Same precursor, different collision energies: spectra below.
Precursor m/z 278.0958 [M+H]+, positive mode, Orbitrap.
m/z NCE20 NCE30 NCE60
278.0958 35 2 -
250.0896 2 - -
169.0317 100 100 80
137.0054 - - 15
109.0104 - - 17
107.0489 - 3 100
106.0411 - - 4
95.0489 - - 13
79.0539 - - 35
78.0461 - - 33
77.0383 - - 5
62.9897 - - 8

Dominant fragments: 169.0317 C8H9O2S+; 137.0054 C7H5OS+; 109.0104 C6H5S+; 79.0539 C6H7+; 78.0461 C6H6+. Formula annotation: C13H15N3O2S. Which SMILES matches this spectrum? n1(Cc2ccccc2S(C)(=O)=O)cc(C2CC2)nn1.
